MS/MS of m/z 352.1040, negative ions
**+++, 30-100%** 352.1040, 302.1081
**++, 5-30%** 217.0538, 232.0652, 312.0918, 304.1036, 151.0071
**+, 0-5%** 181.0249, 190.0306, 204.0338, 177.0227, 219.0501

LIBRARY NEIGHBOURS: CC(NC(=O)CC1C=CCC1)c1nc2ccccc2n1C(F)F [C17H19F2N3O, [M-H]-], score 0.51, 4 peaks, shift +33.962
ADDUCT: [M-H]-
FORMULA: C17H18ClF2N3O
SMILES: CC1(C(=O)N2CCCCC2c2nc3cc(Cl)ccc3[nH]2)CC1(F)F
INSTRUMENT: Bruker timsTOF Pro 2
COLLISION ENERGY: 20/40/60 eV combined
CCS: 180.8
